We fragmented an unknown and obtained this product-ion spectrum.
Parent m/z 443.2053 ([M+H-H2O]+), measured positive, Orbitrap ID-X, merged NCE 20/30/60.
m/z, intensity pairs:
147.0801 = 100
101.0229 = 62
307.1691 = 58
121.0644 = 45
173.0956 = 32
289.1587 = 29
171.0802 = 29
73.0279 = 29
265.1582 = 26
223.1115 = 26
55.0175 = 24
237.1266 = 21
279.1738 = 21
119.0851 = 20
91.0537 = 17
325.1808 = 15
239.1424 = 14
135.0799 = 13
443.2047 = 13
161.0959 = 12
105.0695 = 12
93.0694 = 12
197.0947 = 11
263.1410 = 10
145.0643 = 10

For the [M+H-H2O]+ case the neutral comes to 443.2053 + 17.0033 = 460.2086 Da.
The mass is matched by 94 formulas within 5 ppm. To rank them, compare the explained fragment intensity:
C26H33FO4S +0.5 ppm, 96%
C25H32O8 -2.5 ppm, 96%
C18H29FN6O7 +0.9 ppm, 93%
C19H25FN10O3 -2.0 ppm, 90%
Rather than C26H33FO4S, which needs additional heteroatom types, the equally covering C25H32O8 is selected (-2.5 ppm, RDBE 10).
Proposed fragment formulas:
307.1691 C21H23O2+, loss of C4H8O5
289.1587 C21H21O+, loss of C4H10O6
265.1582 C19H21O+, loss of C6H10O6
173.0956 C12H13O+, loss of C13H18O6
171.0802 C12H11O+, loss of C13H20O6
147.0801 C10H11O+, loss of C15H20O6
121.0644 C8H9O+, loss of C17H22O6
101.0229 C4H5O3+, loss of C21H26O4
73.0279 C3H5O2+, loss of C22H26O5
Assign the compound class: Lipids and lipid-like molecules > Steroids and steroid derivatives > Pregnane steroids
These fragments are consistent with Prednisolone hemisuccinate, C25H32O8 (CC12C=CC(=O)C=C1CCC1C2C(O)CC2(C)C1CCC2(O)C(=O)COC(=O)CCC(=O)O).
